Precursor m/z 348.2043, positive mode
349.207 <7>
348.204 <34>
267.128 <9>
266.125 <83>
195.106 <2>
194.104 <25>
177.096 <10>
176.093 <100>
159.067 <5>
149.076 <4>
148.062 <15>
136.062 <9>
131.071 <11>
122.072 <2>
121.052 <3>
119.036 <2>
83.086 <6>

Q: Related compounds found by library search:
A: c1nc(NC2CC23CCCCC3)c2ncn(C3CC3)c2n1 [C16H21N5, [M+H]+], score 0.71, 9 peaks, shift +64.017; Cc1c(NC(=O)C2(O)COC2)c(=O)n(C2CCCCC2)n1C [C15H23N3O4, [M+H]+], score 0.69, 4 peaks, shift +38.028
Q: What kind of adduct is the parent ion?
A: [M+H]+
Q: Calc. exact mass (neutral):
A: 347.1957
Q: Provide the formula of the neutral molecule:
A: C17H25N5O3
Q: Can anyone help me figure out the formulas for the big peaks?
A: 266.125 C11H16N5O3+, 194.104 C8H12N5O+, 176.093 C8H10N5+, 159.067 C8H7N4+, 148.062 C6H6N5+, 136.062 C5H6N5+, 131.071 C6H11O3+, 83.086 C6H11+
Q: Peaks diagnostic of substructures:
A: 136.062 = protonated adenine
Q: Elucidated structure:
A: CC(OC1CCCCC1)C(=O)OCCCn1cnc2c(N)ncnc21
Q: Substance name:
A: 3-(6-amino-9H-purin-9-yl)propyl 2-(cyclohexyloxy)propanoate
Q: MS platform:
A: Bruker timsTOF Pro 2
Q: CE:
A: 20/40/60 eV combined
Q: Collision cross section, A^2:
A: 182.9
